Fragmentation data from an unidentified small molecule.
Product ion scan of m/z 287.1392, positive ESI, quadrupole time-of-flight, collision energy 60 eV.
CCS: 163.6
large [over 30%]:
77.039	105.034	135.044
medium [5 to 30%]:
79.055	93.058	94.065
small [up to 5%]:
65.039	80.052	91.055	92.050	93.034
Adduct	[M+H]+
Formula	C16H18N2O3
Smiles	OCCN(Cc1cccnc1)Cc1cccc2c1OCO2
